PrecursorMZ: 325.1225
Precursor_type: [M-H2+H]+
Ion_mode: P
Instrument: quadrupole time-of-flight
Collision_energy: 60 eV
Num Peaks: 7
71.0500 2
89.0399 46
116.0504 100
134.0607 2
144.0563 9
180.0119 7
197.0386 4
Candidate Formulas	C15H19F5O2 (+1.1 ppm), C15H22N2O4S (+2.6 ppm), C13H24F2N2OS2 (+3.3 ppm), C13H19FN6OS (-5.0 ppm), C15H19FN2O5 (+9.4 ppm); 54 CHNOPSFCl formulas within 10 ppm
Formula	C15H22N2O4S
Precursor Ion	C15H21N2O4S+
Fragments	197.0386 C8H9N2O2S+, 180.0119 C8H6NO2S+, 144.0563 C10H8O+, 116.0504 C8H6N+
Groups	amide, sulfonamide, benzene ring
Smiles	CCOCC(=O)Nc1ccc(C)c(S(=O)(=O)NC2CC2)c1C
